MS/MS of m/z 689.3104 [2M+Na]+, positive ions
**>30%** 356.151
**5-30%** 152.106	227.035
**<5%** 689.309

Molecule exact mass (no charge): 333.1601. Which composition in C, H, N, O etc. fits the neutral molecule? C16H20FN5O2. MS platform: Bruker timsTOF Pro 2. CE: stepped 20/40/60 eV. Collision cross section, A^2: 256.1.
